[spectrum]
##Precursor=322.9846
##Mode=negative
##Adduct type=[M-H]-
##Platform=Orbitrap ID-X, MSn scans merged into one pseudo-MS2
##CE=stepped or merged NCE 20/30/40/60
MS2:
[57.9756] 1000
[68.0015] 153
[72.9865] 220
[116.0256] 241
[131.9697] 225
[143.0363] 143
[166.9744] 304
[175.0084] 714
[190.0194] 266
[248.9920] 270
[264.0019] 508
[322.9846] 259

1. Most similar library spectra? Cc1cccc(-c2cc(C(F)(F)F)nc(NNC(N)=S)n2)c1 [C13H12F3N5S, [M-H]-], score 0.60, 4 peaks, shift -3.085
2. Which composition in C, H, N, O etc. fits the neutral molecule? C10H8N6OS3
3. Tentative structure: Nc1nnc(SCC(=O)Nc2cccc3nsnc23)s1
4. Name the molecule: 2-[(5-amino-1,3,4-thiadiazol-2-yl)sulfanyl]-N-(2,1,3-benzothiadiazol-4-yl)acetamide
